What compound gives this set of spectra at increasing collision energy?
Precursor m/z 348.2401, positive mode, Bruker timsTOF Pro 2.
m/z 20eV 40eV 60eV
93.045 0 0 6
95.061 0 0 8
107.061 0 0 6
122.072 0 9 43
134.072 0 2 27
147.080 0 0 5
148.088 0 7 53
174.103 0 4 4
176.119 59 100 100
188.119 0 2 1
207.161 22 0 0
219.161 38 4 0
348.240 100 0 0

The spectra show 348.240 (C18H30N5O2+) as the strongest signal at low energy, with 176.119 (C10H14N3+) taking its place at high energy.
Adduct: [M+H]+
Fragments: 219.161 C12H19N4+; 207.161 C11H19N4+; 176.119 C10H14N3+; 148.088 C8H10N3+; 134.072 C7H8N3+; 122.072 C6H8N3+
Formula: C18H29N5O2
Smiles: Cc1ccc(N2CCCC(N(C)CCC(=O)N3CCOCC3)C2)nn1
